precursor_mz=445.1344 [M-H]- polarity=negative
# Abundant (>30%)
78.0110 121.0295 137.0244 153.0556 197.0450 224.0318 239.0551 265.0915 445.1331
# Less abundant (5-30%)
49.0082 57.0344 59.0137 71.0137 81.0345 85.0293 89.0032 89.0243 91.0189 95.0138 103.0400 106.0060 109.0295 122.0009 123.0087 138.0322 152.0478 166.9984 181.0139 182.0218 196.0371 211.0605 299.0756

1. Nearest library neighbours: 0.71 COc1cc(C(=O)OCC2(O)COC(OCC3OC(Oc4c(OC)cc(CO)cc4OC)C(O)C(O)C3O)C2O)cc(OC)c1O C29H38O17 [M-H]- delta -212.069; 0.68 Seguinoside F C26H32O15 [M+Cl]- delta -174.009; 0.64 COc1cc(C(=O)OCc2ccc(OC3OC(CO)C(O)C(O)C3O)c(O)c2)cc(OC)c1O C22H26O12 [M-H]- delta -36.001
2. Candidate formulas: C14H27ClN4O10 (+0.2 ppm), C19H25F2N2O6P (-0.3 ppm), C24H28ClO4P (+0.7 ppm), C14H26ClF2N6O4P (+1.6 ppm), C19H26O12 (-1.7 ppm); 137 CHNOPSFCl formulas within 5 ppm
3. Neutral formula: C19H26O12
4. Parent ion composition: C19H25O12-
5. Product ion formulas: 265.0915 C10H17O8-; 239.0551 C11H11O6-; 224.0318 C10H8O6-; 197.0450 C9H9O5-; 153.0556 C8H9O3-; 137.0244 C7H5O3-; 121.0295 C7H5O2-; 78.0110 C5H2O-
6. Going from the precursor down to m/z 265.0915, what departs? C9H8O4
7. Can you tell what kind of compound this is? Phenylpropanoids and polyketides > Tannins > Hydrolyzable tannins
8. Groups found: carboxylic acid, ester, phenol, alcohol, methoxy, glycoside, benzene ring
9. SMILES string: C1(O)C(COC(=O)c2cc(OC)c(O)c(OC)c2)OC(OC(C)(C)C(=O)O)C(O)C1O
10. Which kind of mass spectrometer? Orbitrap ID-X, MSn scans merged into one pseudo-MS2
11. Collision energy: stepped or merged NCE 20/30/40/60
